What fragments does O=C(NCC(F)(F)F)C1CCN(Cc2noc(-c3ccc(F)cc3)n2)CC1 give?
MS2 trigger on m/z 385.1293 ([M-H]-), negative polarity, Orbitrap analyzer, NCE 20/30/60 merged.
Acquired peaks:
above 30% of base peak: 163.0308
5-30%: 41.9982; 112.9851
below 5%: 120.0257; 246.0846
